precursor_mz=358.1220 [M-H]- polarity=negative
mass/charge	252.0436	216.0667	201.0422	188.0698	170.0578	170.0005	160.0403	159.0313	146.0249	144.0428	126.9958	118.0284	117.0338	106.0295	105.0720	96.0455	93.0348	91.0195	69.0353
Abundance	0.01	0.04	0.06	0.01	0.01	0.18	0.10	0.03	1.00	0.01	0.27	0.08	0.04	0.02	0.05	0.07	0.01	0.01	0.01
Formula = C20H22ClNO3
Smiles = Cc1cccc(CC2(O)CCN(C(=O)c3cc(O)ccc3Cl)CC2)c1
Instrument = Bruker timsTOF Pro 2
Collision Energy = 60 eV
Ccs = 193.1
